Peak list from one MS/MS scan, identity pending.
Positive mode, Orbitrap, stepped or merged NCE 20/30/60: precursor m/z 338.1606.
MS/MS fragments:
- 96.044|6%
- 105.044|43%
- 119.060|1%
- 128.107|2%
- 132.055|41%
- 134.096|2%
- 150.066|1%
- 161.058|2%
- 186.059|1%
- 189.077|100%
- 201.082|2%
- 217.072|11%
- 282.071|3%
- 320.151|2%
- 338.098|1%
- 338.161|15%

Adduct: [M+H]+
Neutral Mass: 337.1539
Precursor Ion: C18H20N5O2+
Fragments: 217.072 C10H9N4O2+, 189.077 C9H9N4O+
Formula: C18H19N5O2
Rdbe: 12
Groups: amide; benzene ring; pyridine
Smiles: N(C(=O)Cn1nc(-c2ccccn2)n(C)c1=O)c1cccc(C)c1C
